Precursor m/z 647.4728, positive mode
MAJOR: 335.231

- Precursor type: [2M+Na]+
- Formula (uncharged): C17H32N2O3
- Which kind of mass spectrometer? Bruker timsTOF Pro 2
- Collision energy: 40 eV
- Collision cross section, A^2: 261.5
